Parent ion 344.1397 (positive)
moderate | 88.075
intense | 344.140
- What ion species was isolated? [M+Na]+
- Chemical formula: C16H23N3O2S
- Key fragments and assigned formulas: 88.075 C4H10NO+
- Sum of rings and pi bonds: 7
- Detected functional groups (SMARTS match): amide, tertiary amine, morpholine, pyrrolidine, thiazole
- What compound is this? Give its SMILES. O=C(C1CN(Cc2nc3c(s2)CCC3)CCO1)N1CCCC1
- Instrument: Orbitrap ID-X
- Collision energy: NCE 45%
